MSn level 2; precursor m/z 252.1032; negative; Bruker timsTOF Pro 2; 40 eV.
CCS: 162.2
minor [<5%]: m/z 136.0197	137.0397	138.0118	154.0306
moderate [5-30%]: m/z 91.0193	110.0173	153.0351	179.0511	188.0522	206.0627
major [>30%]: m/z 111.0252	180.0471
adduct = [M-H]-
candidate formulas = C8H17ClFN5O (-0.4 ppm), C16H15NO2 (+0.8 ppm), C13H16FNO3 (-3.7 ppm); 17 CHNOPSFCl formulas within 10 ppm
formula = C13H16FNO3
name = 4-fluoro-2-hydroxy-N-[(1s,3s)-3-ethoxycyclobutyl]benzamide
smiles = c1(O)cc(F)ccc1C(=O)NC1CC(OCC)C1
